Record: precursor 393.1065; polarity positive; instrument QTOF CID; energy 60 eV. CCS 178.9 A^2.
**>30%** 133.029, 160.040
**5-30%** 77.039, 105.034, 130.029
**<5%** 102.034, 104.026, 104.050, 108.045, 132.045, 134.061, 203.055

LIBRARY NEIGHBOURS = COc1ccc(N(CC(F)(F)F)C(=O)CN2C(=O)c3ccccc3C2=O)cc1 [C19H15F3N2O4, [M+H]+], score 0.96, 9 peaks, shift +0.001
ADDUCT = [M+H]+
FORMULA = C19H15F3N2O4
FRAGMENTS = 132.045 C8H6NO+; 105.034 C7H5O+; 77.039 C6H5+
SMILES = COc1ccccc1N(CC(F)(F)F)C(=O)CN1C(=O)c2ccccc2C1=O
